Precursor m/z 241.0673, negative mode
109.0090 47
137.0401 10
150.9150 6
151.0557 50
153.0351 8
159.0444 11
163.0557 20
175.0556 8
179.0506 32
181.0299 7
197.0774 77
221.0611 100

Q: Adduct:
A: [M-H]-
Q: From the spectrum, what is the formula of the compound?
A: C12H12F2O3
Q: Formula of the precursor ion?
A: C12H11F2O3-
Q: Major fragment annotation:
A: 221.0611 C12H10FO3-, 197.0774 C11H11F2O-, 179.0506 C10H8FO2-
Q: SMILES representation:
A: O=C(O)C1(c2ccc(F)cc2F)CCOCC1
Q: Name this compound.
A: 4-(2,4-difluorophenyl)oxane-4-carboxylic acid
Q: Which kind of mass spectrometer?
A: Orbitrap ID-X
Q: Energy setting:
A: 20% (normalized)
